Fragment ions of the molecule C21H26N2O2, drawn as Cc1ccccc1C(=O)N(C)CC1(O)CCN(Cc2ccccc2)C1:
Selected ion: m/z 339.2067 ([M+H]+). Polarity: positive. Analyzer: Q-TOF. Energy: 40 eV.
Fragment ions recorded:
large [over 30%]: m/z 91.055 119.050 172.113
Collision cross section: 180.2
